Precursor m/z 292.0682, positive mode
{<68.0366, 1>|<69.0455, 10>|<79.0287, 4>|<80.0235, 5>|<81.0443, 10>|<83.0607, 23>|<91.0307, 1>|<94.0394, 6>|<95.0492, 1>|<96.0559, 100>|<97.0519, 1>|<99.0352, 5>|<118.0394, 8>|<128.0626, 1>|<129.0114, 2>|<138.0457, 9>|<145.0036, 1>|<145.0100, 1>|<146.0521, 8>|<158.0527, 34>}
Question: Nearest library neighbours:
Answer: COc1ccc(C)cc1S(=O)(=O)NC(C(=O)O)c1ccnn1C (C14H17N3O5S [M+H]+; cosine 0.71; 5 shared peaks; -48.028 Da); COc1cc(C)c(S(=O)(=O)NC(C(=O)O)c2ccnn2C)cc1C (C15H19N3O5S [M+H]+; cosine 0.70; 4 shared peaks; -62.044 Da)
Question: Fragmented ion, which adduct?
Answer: [M+H]+
Question: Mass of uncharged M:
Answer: 291.0602
Question: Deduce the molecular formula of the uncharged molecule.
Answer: C9H11F2N5O2S
Question: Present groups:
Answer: sulfonamide; pyrazole
Question: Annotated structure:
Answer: Cn1cc(S(=O)(=O)Nc2ccn(CC(F)F)n2)cn1
Question: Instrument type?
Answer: Bruker timsTOF Pro 2
Question: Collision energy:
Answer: 60 eV
Question: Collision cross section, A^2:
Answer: 158.9
